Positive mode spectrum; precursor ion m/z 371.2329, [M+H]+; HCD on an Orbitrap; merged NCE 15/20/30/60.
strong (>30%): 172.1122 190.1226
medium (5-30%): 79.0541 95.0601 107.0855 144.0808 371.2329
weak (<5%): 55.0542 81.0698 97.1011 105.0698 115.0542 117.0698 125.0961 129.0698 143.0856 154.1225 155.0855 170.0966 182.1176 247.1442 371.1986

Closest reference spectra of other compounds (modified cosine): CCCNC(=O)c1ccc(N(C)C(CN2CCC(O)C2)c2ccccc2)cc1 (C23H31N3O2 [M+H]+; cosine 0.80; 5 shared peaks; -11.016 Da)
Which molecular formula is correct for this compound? C22H30N2O3
Can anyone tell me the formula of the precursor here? C22H31N2O3+
What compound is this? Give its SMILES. O=C(CCC1CCCC1)NCC(=O)N1CCCC2(C1)OCc1ccccc12
